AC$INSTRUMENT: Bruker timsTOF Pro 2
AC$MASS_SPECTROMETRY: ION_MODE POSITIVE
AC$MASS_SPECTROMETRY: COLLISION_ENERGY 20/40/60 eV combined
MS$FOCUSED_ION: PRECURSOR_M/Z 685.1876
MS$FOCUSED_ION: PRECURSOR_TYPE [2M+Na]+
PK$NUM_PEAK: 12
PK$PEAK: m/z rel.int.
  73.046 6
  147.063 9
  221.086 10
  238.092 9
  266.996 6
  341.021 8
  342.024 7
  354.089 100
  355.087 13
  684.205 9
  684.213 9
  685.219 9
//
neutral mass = 331.0991
precursor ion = C32H34N6NaO6S2+
formula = C16H17N3O3S
rdbe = 10
smiles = Cc1nc(C2CCN(C(=O)c3cccnc3)CC2)sc1C(=O)O
